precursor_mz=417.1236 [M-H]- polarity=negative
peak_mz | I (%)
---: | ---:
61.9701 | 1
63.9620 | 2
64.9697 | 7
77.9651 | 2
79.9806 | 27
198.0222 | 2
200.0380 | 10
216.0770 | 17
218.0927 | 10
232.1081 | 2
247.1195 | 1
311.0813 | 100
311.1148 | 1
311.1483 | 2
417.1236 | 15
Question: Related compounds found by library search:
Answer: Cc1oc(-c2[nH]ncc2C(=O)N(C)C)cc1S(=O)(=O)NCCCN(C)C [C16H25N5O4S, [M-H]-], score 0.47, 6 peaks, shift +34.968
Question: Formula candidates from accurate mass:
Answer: C19H22N4O5S (-0.5 ppm), C27H18N2O3 (-2.1 ppm), C13H25Cl2FN6O4 (+2.5 ppm), C21H23ClN2O5 (+3.2 ppm), C18H27ClN2O5S (-4.9 ppm); 102 CHNOPSFCl formulas within 5 ppm
Question: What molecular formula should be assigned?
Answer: C19H22N4O5S
Question: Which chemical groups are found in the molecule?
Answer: amide, methoxy, sulfonamide, benzene ring, furan, pyrazole
Question: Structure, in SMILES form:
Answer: COc1ccccc1CNS(=O)(=O)c1cc(-c2[nH]ncc2C(=O)N(C)C)oc1C
Question: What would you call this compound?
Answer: 5-(4-{[(2-METHOXYPHENYL)METHYL]SULFAMOYL}-5-METHYLFURAN-2-YL)-N,N-DIMETHYL-1H-PYRAZOLE-4-CARBOXAMIDE
Question: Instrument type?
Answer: Orbitrap ID-X
Question: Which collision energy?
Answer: NCE 30%
